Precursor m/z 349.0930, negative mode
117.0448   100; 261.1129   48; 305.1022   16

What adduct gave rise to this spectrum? [M-H]-. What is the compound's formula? C18H14N4O4. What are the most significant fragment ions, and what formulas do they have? 305.1022 C17H13N4O2-; 261.1129 C16H13N4-. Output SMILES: O=C(O)c1cccc(Nc2ccnc(Nc3ccccc3C(=O)O)n2)c1. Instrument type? Orbitrap ID-X. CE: NCE 20/30/60 merged.
